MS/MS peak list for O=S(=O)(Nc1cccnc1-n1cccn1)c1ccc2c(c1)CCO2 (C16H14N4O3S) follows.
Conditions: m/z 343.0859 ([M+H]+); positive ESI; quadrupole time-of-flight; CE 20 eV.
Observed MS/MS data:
BEGIN PEAKS
[183.012] 100
[160.075] 34
[343.087] 22
[223.029] 16
[159.067] 8
[119.050] 8
[135.044] 6
[185.008] 5
END PEAKS
